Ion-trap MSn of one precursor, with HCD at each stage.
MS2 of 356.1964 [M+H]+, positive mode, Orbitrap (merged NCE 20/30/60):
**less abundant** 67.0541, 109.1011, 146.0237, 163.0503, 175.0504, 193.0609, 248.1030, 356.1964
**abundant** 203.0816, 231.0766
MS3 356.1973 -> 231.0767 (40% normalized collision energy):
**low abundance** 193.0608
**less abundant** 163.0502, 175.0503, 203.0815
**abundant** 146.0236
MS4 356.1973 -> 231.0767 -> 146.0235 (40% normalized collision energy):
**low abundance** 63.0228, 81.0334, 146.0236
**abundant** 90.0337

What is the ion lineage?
C20H26N3O3+ -(C8H15N)-> C12H11N2O3+ -(C4H7NO)-> C8H4NO2+
formula	C20H25N3O3
smiles	O=C(CCCn1c(=O)[nH]c2ccccc2c1=O)NCCC1=CCCCC1
